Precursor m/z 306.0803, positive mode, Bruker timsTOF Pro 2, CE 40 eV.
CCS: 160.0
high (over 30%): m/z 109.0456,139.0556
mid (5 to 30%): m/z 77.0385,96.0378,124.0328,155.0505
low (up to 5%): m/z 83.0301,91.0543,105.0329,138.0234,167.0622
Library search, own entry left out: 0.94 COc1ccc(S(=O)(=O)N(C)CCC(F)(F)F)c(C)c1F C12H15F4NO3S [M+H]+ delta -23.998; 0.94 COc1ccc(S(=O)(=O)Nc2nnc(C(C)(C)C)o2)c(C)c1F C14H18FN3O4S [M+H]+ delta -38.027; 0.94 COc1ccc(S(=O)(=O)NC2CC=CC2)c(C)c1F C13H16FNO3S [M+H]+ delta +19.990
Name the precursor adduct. [M+H]+
Monoisotopic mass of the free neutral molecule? 305.0733
Possible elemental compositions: C12H16FNO5S (-1.0 ppm), C13H17F2NOS2 (+3.5 ppm), C10H13ClF5N3 (+4.0 ppm); 53 CHNOPSFCl formulas within 10 ppm
Chemical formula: C12H16FNO5S
From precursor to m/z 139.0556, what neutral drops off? C4H9NO4S
Substructure-indicative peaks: 109.0456 = fluorobenzyl; 77.0385 = phenyl
Name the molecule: 2-(N-methyl-3-fluoro-4-methoxy-2-methylbenzenesulfonamido)propanoic acid
Tentative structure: COc1ccc(S(=O)(=O)N(C)C(C)C(=O)O)c(C)c1F
